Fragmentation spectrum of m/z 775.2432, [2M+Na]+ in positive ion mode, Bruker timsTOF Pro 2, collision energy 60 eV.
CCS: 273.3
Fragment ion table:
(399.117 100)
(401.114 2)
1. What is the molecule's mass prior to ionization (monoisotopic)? 376.1268
2. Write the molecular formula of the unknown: C16H22F2N2O4S
